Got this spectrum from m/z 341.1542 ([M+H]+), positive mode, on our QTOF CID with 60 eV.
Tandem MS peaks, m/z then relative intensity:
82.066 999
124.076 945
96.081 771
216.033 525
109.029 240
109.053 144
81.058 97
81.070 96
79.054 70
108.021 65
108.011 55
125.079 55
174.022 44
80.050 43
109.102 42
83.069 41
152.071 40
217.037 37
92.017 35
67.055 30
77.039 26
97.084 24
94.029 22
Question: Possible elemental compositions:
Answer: C16H24N2O4S (+3.7 ppm), C9H16F4N10 (-7.7 ppm), C18H25ClO4 (+8.2 ppm); 57 CHNOPSFCl formulas within 10 ppm
Question: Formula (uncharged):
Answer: C16H24N2O4S
Question: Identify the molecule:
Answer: N,N,5-trimethyl-4-(octahydro-1H-indole-1-carbonyl)furan-2-sulfonamide
Question: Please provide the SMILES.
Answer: Cc1oc(S(=O)(=O)N(C)C)cc1C(=O)N1CCC2CCCCC21
